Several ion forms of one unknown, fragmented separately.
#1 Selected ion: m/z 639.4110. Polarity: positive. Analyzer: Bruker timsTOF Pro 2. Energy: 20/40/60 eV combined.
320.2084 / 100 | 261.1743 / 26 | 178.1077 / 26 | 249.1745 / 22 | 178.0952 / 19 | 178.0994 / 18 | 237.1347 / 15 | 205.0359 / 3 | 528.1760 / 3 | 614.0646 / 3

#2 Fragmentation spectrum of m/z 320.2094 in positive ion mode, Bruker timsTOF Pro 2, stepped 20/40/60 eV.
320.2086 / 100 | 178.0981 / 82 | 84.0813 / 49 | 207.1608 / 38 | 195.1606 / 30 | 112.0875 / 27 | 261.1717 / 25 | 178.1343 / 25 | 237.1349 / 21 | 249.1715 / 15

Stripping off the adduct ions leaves 319.2019 from 639.4110 as [2M+H]+, 319.2021 from 320.2094 as [M+H]+.
formula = C16H25N5O2
fragments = from the [M+H]+ precursor, 207.1608 C11H19N4+; 195.1606 C10H19N4+; 178.0981 C9H12N3O+; 112.0875 C5H10N3+; 84.0813 C5H10N+
smiles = CC(=O)N1CC(C(=O)N2CCCCC2c2n[nH]c(C(C)C)n2)C1
name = 1-(3-{2-[5-(propan-2-yl)-1H-1,2,4-triazol-3-yl]piperidine-1-carbonyl}azetidin-1-yl)ethan-1-one
